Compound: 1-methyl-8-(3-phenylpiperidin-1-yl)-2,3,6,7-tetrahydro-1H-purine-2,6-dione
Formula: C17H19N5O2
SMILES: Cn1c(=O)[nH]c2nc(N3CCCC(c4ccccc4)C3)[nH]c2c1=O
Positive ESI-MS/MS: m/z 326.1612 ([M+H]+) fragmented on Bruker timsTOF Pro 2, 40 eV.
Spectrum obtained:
BEGIN PEAKS
91.055 <21>
117.070 <9>
137.046 <15>
145.102 <7>
182.068 <5>
187.124 <100>
194.068 <27>
214.135 <5>
234.100 <6>
241.146 <61>
269.141 <16>
326.162 <25>
END PEAKS
Ion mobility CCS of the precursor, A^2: 177.3
